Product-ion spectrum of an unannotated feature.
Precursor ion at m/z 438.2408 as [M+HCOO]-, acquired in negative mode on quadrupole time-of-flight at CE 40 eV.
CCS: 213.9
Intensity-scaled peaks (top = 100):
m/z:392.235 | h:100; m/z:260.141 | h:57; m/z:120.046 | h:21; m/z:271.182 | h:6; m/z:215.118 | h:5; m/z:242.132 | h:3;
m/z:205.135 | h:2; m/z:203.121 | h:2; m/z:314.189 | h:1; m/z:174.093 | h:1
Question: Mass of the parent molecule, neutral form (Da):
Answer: 393.2416
Question: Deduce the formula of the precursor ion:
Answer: C25H32N3O4-
Question: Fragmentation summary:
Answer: 392.235 C24H30N3O2-, 271.182 C17H23N2O-, 260.141 C14H18N3O2-, 242.132 C14H16N3O-, 215.118 C13H15N2O-, 120.046 C7H6NO-
Question: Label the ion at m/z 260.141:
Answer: C14H18N3O2-
Question: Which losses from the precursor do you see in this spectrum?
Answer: CH2O2 (formic acid from the adduct) to 392.235
Question: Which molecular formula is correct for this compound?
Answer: C24H31N3O2
Question: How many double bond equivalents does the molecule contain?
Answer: 11
Question: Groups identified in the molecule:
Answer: amide, tertiary amine, benzene ring, piperidine
Question: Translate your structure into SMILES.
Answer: Cc1ccc(C(C)NC(=O)CN2CCC(NC(=O)c3ccccc3)CC2)cc1C
